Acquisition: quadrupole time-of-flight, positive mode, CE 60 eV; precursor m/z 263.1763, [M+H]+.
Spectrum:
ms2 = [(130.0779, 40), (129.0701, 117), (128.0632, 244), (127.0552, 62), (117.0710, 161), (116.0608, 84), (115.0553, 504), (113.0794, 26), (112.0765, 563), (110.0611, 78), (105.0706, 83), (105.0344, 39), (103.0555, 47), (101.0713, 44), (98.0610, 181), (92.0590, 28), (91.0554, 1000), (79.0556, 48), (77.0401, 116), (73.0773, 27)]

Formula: C15H22N2O2
Name: N-(2-aminoethyl)-N-methyl-2-phenyloxane-3-carboxamide
Smiles: CN(CCN)C(=O)C1CCCOC1c1ccccc1
